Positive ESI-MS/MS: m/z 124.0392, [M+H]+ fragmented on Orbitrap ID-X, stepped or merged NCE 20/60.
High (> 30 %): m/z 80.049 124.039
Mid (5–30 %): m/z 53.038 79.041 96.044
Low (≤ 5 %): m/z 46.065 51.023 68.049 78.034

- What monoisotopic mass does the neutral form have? 123.0320
- PRECURSOR_FORMULA: C6H6NO2+
- Assign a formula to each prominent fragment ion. 96.044 C5H6NO+; 80.049 C5H6N+; 79.041 C5H5N+; 78.034 C5H4N+
- Propose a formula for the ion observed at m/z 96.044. C5H6NO+
- List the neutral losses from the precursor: CO (carbon monoxide) to 96.044, CO2 (carbon dioxide) to 80.049, CH2O2 (formic acid (or H2O + CO)) to 78.034
- Which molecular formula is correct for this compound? C6H5NO2
- How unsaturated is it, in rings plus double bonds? 5
- Compound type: Pyridinecarboxylic acids and derivatives
- Origin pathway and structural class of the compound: Alkaloids > Nicotinic acid alkaloids
- Which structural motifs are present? carboxylic acid, pyridine
- Give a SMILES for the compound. O=C(O)c1ccncc1
- Compound: Isonicotinic acid
- Reported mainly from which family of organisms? Brassicaceae
